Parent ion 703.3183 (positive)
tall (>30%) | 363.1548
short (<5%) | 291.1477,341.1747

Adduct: [2M+Na]+
Formula: C17H20N6O2
Fragments: 363.1548 C17H20N6NaO2+
Smiles: CCn1cnnc1C1CCN(C(=O)c2cc(-c3ccco3)[nH]n2)CC1
Instrument: Bruker timsTOF Pro 2
Collision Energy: 40 eV
Ccs: 257.7
